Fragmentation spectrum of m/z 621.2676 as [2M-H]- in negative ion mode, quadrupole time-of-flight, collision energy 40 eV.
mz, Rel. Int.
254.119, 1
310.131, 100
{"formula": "C16H17N5O2", "precursor_ion": "C32H33N10O4-", "fragments": "310.131 C16H16N5O2-", "smiles": "Cc1c(C(=O)N2CCCC(c3nnn[nH]3)C2)oc2ccccc12", "name": "1-(3-methyl-1-benzofuran-2-carbonyl)-3-(1H-1,2,3,4-tetrazol-5-yl)piperidine"}
